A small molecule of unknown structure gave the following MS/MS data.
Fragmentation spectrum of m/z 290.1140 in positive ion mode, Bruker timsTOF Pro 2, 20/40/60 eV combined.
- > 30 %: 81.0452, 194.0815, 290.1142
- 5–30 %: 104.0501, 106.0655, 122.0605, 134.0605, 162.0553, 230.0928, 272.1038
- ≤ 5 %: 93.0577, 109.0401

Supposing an [M+H]+ ion, M works out to 290.1140 - 1.0073 = 289.1067 Da.
10 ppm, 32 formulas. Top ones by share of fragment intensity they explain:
C14H15N3O4 +1.6 ppm, 100%
C11H16FN3O5 -2.3 ppm, 85%
C12H17F2N3OS +2.4 ppm, 91%
C9H16ClN7O2 +4.6 ppm, 96%
C8H16N7O3P +5.2 ppm, 100%
Tied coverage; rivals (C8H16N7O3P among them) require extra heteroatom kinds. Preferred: C14H15N3O4, +1.6 ppm, RDBE 9.
Candidate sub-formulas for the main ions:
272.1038 C14H14N3O3+, loss of water (H2O)
230.0928 C12H12N3O2+, loss of C2H4O2
194.0815 C10H12NO3+, loss of C4H4N2O
162.0553 C9H8NO2+, loss of C5H8N2O2
134.0605 C8H8NO+, loss of C6H8N2O3
122.0605 C7H8NO+, loss of C7H8N2O3
106.0655 C7H8N+, loss of C7H8N2O4
104.0501 C7H6N+, loss of C7H10N2O4
81.0452 C4H5N2+, loss of C10H11NO4
Suggested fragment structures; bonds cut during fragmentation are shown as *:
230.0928 *COc1cccc(NC(=O)Cn2cccn2)c1
194.0815 *CC(=O)Nc1cccc(OCC(*)=O)c1
162.0553 *COc1cccc(NC(=O)C*)c1
134.0605 *CC(=O)Nc1cccc(*)c1
Spectrum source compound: COC(=O)COc1cccc(NC(=O)Cn2cccn2)c1, C14H15N3O4.
